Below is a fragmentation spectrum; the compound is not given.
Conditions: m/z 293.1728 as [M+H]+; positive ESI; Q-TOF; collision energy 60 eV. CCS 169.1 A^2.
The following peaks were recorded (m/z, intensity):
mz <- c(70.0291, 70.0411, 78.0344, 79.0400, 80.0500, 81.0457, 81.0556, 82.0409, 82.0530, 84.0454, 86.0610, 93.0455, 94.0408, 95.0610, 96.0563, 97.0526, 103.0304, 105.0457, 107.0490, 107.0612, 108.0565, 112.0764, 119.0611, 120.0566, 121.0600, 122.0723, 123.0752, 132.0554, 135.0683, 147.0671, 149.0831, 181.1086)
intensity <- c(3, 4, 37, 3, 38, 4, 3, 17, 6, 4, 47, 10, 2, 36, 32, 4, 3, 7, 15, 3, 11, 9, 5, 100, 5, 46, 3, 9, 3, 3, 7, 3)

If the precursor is [M+H]+, then M = 293.1728 - 1.0073 = 292.1655 Da.
Tolerance 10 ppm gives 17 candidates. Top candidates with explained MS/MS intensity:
C10H21FN6O3 -1.3 ppm, 47%
C13H20N6O2 +2.6 ppm, 99%
C11H25N4O3P -3.1 ppm, 46%
C10H24N6O2S -9.0 ppm, 44%
C8H18F2N10 -9.8 ppm, 68%
Alternative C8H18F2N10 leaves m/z 84.0454 unexplained; C13H20N6O2 annotates it as C4H6NO+.
Taking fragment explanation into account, C13H20N6O2 ranks highest (+2.6 ppm; RDBE 7).
Working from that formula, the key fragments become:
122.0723 C6H8N3+, loss of C7H13N3O2
120.0566 C6H6N3+, loss of C7H15N3O2
108.0565 C5H6N3+, loss of C8H15N3O2
96.0563 C4H6N3+, loss of C9H15N3O2
95.0610 C5H7N2+, loss of C8H14N4O2
86.0610 C4H8NO+, loss of C9H13N5O
82.0409 C3H4N3+, loss of C10H17N3O2
80.0500 C5H6N+, loss of C8H15N5O2
78.0344 C5H4N+, loss of C8H17N5O2
Fragments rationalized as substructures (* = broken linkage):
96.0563 *CC(*)c1ncn[nH]1
82.0409 *C(*)c1ncn[nH]1
On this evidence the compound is 3-{[(2S,4R)-4-methoxy-2-(1H-1,2,4-triazol-5-yl)pyrrolidin-1-yl]methyl}-5-(propan-2-yl)-1,2,4-oxadiazole (C13H20N6O2), SMILES COC1CC(c2ncn[nH]2)N(Cc2noc(C(C)C)n2)C1.
Exact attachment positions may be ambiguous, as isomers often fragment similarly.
